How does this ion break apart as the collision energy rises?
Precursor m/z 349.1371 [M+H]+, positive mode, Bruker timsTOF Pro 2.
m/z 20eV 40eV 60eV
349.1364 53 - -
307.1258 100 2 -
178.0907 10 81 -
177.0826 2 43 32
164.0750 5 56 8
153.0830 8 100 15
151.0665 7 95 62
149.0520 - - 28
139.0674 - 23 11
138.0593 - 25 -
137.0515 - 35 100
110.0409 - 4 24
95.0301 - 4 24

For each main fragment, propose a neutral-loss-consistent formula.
307.1258 C16H17F2N2O2+; 177.0826 C10H10FN2+; 151.0665 C8H8FN2+; 138.0593 C7H7FN2+
Give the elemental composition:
C18H18F2N2O3
Structure, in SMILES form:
O=C1CCN(CC(O)COc2ccc(F)cc2)c2ccc(F)cc2N1
